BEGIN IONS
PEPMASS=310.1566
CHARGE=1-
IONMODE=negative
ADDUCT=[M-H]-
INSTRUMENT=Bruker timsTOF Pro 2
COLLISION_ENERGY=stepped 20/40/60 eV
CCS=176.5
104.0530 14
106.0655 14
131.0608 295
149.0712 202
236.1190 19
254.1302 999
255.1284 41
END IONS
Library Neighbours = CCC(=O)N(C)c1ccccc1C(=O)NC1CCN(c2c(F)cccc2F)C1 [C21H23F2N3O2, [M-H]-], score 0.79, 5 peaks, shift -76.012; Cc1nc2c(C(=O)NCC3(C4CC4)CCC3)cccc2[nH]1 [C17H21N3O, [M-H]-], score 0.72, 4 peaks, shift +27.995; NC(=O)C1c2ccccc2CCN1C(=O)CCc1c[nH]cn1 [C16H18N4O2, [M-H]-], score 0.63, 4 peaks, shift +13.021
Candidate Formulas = C18H21N3O2 (+1.6 ppm), C15H22FN3O3 (-2.1 ppm), C16H26NO3P (-3.7 ppm); 25 CHNOPSFCl formulas within 10 ppm
Formula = C18H21N3O2
Precursor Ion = C18H20N3O2-
Fragments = 254.1302 C15H16N3O-, 149.0712 C8H9N2O-, 131.0608 C8H7N2-
Smiles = N(C)(C(=O)CC)c1ccccc1C(=O)NCc1ccncc1C
Name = 2-(N-methylpropanamido)-N-[(3-methylpyridin-4-yl)methyl]benzamide
